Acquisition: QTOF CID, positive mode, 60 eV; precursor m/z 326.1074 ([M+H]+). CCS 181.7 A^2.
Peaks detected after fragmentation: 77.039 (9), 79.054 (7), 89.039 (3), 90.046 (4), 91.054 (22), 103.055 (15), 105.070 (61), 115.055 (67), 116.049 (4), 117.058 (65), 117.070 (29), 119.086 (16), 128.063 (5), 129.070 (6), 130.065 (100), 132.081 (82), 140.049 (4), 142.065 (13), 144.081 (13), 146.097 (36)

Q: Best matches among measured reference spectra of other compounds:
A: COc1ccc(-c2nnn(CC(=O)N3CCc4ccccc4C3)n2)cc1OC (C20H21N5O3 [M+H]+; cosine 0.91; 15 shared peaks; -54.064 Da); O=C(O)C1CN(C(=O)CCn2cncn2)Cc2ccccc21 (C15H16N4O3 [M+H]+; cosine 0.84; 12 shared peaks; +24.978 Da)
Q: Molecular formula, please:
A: C16H15N5OS
Q: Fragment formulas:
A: 132.081 C9H10N+, 130.065 C9H8N+, 115.055 C9H7+
Q: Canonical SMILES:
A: O=C(Cn1nnc(-c2cccs2)n1)N1CCc2ccccc2C1
